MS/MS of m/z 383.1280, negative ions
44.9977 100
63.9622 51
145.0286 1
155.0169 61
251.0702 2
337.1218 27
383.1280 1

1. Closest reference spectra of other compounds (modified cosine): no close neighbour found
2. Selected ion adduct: [M+HCOO]-
3. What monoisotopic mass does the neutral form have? 338.1300
4. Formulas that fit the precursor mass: C19H19ClN4 (-0.1 ppm), C16H22N2O4S (-0.7 ppm), C18H23ClO4 (+3.9 ppm), C16H25ClF2OS (+4.5 ppm); 34 CHNOPSFCl formulas within 5 ppm
5. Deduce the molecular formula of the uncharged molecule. C16H22N2O4S
6. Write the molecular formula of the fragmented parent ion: C17H23N2O6S-
7. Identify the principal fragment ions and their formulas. 337.1218 C16H21N2O4S-, 155.0169 C7H7O2S-, 63.9622 O2S-
8. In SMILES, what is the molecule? CC(=O)NCC(=O)N1CCC(S(=O)(=O)Cc2ccccc2)CC1
9. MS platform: Orbitrap ID-X, MSn scans merged into one pseudo-MS2
10. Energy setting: NCE 15/20/40/60 merged
